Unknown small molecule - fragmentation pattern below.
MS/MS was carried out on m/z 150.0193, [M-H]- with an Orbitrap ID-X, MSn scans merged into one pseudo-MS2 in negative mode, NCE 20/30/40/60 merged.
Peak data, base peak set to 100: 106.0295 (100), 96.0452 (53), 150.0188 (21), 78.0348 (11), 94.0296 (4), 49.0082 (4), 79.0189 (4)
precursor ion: C7H4NO3-
formula: C7H5NO3
rdbe: 6
class: Organoheterocyclic compounds / Furopyrroles
smiles: O=C(O)c1cc2occc2[nH]1
